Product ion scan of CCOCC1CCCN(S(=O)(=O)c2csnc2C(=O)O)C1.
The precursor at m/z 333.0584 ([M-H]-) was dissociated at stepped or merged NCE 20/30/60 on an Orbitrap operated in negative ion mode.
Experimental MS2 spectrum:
S >30% at m/z 289.0681	81.9757.
M 5-30% at m/z 112.9850	82.9836.
